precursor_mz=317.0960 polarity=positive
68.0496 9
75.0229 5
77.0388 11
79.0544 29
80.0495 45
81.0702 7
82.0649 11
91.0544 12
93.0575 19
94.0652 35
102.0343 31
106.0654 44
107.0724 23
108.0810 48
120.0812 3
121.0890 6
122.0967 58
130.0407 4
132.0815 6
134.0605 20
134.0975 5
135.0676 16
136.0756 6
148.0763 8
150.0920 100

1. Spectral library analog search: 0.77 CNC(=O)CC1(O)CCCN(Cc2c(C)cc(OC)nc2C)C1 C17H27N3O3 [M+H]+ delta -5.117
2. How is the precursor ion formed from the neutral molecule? [M+H-H2O]+
3. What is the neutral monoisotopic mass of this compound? 334.0987
4. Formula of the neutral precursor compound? C16H18N2O4S
5. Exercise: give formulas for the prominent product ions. 150.0920 C9H12NO+, 122.0967 C8H12N+, 108.0810 C7H10N+, 106.0654 C7H8N+, 80.0495 C5H6N+
6. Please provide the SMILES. N#Cc1ccccc1S(=O)(=O)N1CCC(C2(C(=O)O)CC2)CC1
7. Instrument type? Bruker timsTOF Pro 2
8. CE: 60 eV
9. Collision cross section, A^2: 164.4
